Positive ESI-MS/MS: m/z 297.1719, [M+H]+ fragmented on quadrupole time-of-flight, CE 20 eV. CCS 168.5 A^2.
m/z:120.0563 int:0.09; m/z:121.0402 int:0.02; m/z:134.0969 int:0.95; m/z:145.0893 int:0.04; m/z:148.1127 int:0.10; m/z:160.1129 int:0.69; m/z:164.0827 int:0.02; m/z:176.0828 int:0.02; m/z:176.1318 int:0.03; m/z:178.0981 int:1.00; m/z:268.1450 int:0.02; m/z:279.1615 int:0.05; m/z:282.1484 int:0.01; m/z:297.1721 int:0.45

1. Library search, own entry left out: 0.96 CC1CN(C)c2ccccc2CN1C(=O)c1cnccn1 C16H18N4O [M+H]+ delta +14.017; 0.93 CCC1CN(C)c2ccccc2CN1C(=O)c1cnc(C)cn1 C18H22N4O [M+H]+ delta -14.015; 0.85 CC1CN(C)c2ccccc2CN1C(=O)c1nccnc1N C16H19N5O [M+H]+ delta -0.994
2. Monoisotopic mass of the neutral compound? 296.1637
3. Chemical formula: C17H20N4O
4. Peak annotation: 178.0981 C9H12N3O+; 160.1129 C11H14N+; 148.1127 C10H14N+; 134.0969 C9H12N+; 120.0563 C6H6N3+
5. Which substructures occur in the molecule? amide, aniline nitrogen, benzene ring
6. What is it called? 1,3-dimethyl-4-(5-methylpyrazine-2-carbonyl)-2,3,4,5-tetrahydro-1H-1,4-benzodiazepine
7. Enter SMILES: Cc1cnc(C(=O)N2Cc3ccccc3N(C)CC2C)cn1
